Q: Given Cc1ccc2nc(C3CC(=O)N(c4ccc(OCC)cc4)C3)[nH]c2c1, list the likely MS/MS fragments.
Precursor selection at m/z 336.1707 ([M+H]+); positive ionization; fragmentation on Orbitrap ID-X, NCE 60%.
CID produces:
strong (>30%): 192.0212 150.0910 122.0597
medium (5-30%): 187.0864 164.0263 159.0914 145.0757 128.1071 94.0410
weak (<5%): 100.0757 95.0488
